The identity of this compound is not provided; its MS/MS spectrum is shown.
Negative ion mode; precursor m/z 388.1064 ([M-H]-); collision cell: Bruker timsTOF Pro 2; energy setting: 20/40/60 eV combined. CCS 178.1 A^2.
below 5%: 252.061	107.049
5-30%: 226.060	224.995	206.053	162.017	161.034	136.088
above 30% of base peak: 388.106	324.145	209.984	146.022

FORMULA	C15H18F3N5O2S
SMILES	CCN1CCN(S(=O)(=O)c2ccc(C(F)(F)F)nc2)CC1c1ncc[nH]1
